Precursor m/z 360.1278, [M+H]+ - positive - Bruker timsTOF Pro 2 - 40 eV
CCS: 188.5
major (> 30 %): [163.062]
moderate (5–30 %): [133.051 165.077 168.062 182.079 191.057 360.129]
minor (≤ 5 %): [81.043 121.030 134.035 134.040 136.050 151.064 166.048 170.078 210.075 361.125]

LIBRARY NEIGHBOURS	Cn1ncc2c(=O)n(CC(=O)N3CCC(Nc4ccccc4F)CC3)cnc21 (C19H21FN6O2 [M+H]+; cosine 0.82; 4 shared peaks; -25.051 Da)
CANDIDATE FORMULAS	C17H15F2N5O2 (+3.2 ppm), C10H23FN5O4PS (+3.6 ppm), C14H22ClN5O2S (+6.3 ppm), C13H18FN5O6 (-10.0 ppm); 82 CHNOPSFCl formulas within 10 ppm
FORMULA	C17H15F2N5O2
SMILES	Cn1ncc2c(=O)n(CC(=O)N3CCc4c(F)ccc(F)c4C3)cnc21
